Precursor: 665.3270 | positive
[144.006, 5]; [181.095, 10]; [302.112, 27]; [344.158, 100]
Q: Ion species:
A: [2M+Na]+
Q: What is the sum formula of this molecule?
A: C16H23N3O4
Q: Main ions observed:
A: 344.158 C16H23N3NaO4+, 302.112 C13H17N3NaO4+, 181.095 C7H14N2NaO2+
Q: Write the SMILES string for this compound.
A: COCC1(C(N)=O)CCCN1C(=O)c1cccnc1OC(C)C
Q: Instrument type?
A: Bruker timsTOF Pro 2
Q: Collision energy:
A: stepped 20/40/60 eV
Q: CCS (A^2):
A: 247.0
